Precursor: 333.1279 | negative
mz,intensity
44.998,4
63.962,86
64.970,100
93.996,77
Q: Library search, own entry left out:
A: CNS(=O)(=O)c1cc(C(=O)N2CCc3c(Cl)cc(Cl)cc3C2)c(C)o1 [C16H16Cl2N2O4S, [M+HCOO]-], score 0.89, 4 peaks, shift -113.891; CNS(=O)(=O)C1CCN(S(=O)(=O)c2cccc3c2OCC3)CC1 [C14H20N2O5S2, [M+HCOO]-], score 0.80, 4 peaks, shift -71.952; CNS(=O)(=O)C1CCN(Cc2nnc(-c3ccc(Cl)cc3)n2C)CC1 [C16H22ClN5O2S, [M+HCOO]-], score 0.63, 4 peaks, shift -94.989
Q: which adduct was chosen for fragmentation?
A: [M-H]-
Q: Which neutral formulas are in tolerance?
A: C17H22N2O3S (+0.2 ppm), C15H16F2N6O (-0.6 ppm), C12H22F4N2O2S (+4.1 ppm); 33 CHNOPSFCl formulas within 5 ppm
Q: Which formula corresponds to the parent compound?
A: C17H22N2O3S
Q: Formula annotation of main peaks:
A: 93.996 CH4NO2S-, 64.970 HO2S-, 63.962 O2S-
Q: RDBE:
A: 8
Q: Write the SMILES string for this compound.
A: CNS(=O)(=O)C1CCN(C(=O)c2ccc3c(c2)CCC=C3)CC1
Q: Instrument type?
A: Orbitrap ID-X
Q: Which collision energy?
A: 60% (normalized)
